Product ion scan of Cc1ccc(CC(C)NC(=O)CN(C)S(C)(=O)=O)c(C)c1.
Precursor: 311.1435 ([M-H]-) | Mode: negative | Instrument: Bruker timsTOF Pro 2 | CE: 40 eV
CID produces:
63.964 : 36 [O2S-]
78.986 : 100 [CH3O2S-]
113.073 : 2 [C5H9N2O-]
119.086 : 41 [C9H11-]
233.163 : 3 [C14H21N2O-]
